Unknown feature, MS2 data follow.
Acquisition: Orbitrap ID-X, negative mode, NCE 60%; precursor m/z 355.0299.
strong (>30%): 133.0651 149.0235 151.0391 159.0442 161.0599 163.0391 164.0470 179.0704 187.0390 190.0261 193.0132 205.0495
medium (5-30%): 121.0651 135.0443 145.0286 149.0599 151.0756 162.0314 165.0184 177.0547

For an [M-H]- ion, the uncharged species has mass 355.0299 + 1.0073 = 356.0372 Da.
5 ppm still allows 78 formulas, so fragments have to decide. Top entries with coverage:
C15H13FO7S +1.6 ppm, 100%
C9H17N4O5PS2 -1.7 ppm, 100%
C14H12O11 -2.2 ppm, 100%
Candidate C14H12O11 preferred (-2.2 ppm, RDBE 9); candidates such as C15H13FO7S achieve the same coverage only with more heteroatom kinds.
Here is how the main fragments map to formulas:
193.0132 C9H5O5-, loss of C5H6O6
190.0261 C10H6O4-, loss of C4H5O7
165.0184 C8H5O4-, loss of C6H6O7
164.0470 C9H8O3-, loss of C5H3O8
163.0391 C9H7O3-, loss of C5H4O8
162.0314 C9H6O3-, loss of C5H5O8
151.0391 C8H7O3-, loss of C6H4O8
149.0235 C8H5O3-, loss of C6H6O8
Source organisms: Phyllanthus emblica, Terminalia chebula, Terminalia citrina
Thus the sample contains (2R)-2-[(3S)-3-carboxy-5,6,7-trihydroxy-1-oxo-3,4-dihydro-1H-2-benzopyran-4-yl]butanedioic acid (C14H12O11), drawn as O=C(O)CC(C(=O)O)C1c2c(cc(O)c(O)c2O)C(=O)OC1C(=O)O.
